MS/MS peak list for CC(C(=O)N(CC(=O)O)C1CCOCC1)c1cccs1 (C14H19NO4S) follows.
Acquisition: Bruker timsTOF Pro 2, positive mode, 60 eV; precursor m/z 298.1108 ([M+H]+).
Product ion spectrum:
```
65.0392;3 [C5H5+]
67.0541;13 [C5H7+]
77.0376;14
78.0459;11
85.0094;3 [C4H5S+]
111.0265;100 [C6H7S+]
113.0239;3 [C5H5O3+]
```
CCS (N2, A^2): 163.6
